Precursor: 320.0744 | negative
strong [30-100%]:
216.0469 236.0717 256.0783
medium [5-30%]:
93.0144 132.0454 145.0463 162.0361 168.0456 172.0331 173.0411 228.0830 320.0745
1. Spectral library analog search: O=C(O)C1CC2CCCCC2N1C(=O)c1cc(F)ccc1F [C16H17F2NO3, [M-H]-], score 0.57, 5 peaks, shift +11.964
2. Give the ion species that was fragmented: [M-H]-
3. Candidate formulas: C16H13F2NO4 (+1.3 ppm), C13H21Cl2N3S (-5.1 ppm), C8H21Cl2N5O2S (+7.4 ppm); 70 CHNOPSFCl formulas within 10 ppm
4. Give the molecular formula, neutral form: C16H13F2NO4
5. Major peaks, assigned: 256.0783 C15H11FNO2-; 236.0717 C15H10NO2-; 228.0830 C14H11FNO-; 216.0469 C12H7FNO2-; 173.0411 C11H6FO-; 168.0456 C11H6NO-; 162.0361 C9H5FNO-; 145.0463 C10H6F-
6. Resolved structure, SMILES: C(=O)(O)c1coc(C(=O)N(Cc2c(F)cccc2F)C2CC2)c1
7. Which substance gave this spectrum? 5-{cyclopropyl[(2,6-difluorophenyl)methyl]carbamoyl}furan-3-carboxylic acid
8. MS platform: Bruker timsTOF Pro 2
9. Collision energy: stepped 20/40/60 eV
10. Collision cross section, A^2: 180.1
